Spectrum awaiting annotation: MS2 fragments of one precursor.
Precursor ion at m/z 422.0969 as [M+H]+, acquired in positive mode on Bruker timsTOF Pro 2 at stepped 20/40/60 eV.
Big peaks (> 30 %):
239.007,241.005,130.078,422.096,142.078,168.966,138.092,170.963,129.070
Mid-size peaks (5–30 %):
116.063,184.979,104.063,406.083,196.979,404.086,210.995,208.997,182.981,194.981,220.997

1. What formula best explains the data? C20H24BrNO4
2. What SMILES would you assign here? O=C(O)C1CC12CCN(C(=O)C1(c3cccc(Br)c3)CCOCC1)CC2
